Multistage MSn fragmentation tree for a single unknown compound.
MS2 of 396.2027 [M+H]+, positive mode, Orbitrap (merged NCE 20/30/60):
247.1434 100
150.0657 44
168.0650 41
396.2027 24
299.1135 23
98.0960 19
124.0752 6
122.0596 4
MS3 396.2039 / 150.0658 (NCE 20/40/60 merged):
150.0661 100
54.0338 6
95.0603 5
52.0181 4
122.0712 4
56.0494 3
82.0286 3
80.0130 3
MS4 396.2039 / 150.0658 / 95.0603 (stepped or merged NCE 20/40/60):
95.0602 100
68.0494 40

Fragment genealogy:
C21H26N5O3+, minus C14H18N2O2 gives C7H8N3O+, minus C2HNO gives C5H7N2+
Q: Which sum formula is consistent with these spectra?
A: C21H25N5O3
Q: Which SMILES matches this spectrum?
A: Cc1cn2nc(OCC3CCN(C(=O)c4noc5c4CCCC5)CC3)ccc2n1
